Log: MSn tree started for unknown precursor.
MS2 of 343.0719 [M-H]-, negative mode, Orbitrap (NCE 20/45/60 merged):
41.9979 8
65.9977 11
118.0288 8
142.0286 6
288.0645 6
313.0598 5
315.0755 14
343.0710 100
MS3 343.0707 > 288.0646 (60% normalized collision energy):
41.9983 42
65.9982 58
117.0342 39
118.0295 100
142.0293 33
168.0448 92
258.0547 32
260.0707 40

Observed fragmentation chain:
C20H11N2O4- -(C2HNO)-> C18H10NO3-
{"formula": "C20H12N2O4", "smiles": "N#Cc1c(-c2ccc3c(c2)OCO3)c2c([nH]c1=O)-c1ccccc1OC2"}
